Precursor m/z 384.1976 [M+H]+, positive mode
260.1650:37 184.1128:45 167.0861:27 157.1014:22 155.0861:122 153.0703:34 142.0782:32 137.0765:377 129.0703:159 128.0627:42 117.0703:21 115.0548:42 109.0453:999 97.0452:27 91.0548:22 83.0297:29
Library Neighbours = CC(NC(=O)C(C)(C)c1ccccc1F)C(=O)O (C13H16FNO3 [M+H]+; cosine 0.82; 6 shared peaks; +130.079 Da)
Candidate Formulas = C16H32ClFN3O2P (-0.4 ppm), C23H26FNO3 (+1.7 ppm), C14H30ClN5O5 (-8.4 ppm); 59 CHNOPSFCl formulas within 10 ppm
Formula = C23H26FNO3
Precursor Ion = C23H27FNO3+
Diagnostic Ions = 109.0453 = fluorobenzyl, 91.0548 = benzyl/tropylium
Smiles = C1CN(C(=O)C(C)(C)c2ccc(F)cc2)CCC1Cc1ccccc1C(=O)O
Name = 2-({1-[2-(4-fluorophenyl)-2-methylpropanoyl]piperidin-4-yl}methyl)benzoic acid
Instrument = Bruker timsTOF Pro 2
Collision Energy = 60 eV
Ccs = 191.3
